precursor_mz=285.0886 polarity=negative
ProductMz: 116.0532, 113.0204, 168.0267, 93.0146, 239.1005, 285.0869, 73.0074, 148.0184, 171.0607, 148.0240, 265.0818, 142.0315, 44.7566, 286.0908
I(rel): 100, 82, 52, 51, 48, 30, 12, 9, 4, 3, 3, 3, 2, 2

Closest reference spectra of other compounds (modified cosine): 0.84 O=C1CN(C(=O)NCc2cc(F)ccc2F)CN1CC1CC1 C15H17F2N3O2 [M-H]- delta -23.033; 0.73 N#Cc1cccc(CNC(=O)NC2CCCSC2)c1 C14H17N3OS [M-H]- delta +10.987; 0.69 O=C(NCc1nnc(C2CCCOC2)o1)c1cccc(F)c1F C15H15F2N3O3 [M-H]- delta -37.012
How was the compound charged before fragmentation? [M-H]-
Q: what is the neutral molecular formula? C13H16F2N2OS
Major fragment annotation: 168.0267 C8H4F2NO-, 116.0532 C5H10NS-, 113.0204 C6H3F2-
Ring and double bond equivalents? 6
Please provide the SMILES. O=C(NCc1cc(F)ccc1F)NC1CCSCC1
Instrument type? Bruker timsTOF Pro 2
Energy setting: stepped 20/40/60 eV
Collision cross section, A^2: 166.7
